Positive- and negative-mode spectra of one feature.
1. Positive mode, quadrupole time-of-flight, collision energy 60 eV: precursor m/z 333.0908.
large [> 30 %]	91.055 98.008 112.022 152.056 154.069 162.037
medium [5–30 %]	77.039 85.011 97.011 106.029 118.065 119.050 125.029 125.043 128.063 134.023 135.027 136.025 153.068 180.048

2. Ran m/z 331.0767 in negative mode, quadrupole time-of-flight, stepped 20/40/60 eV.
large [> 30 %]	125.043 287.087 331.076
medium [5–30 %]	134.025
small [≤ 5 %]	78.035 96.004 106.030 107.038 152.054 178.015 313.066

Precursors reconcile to 332.0835 from 333.0908 as [M+H]+, 332.0840 from 331.0767 as [M-H]-.
- What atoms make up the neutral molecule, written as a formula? C16H16N2O4S
- What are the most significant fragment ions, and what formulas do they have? from the [M+H]+ precursor, 162.037 C9H8NS+, 154.069 C8H12NS+, 135.027 C8H7S+, 112.022 C5H6NS+, 98.008 C4H4NS+
- Top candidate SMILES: O=C(O)c1cc(NC(=O)c2scnc2C2CCCC2)ccc1O
